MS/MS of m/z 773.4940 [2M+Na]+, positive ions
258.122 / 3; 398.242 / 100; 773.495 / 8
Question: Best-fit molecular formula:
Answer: C21H33N3O3
Question: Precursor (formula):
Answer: C42H66N6NaO6+
Question: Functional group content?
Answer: amide, imidazole
Question: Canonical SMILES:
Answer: CCCN(C(=O)c1cn2c(n1)COCC2)C1CC(OCC)C12CCCCC2
Question: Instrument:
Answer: Bruker timsTOF Pro 2
Question: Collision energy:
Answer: 20/40/60 eV combined
Question: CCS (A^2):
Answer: 286.8
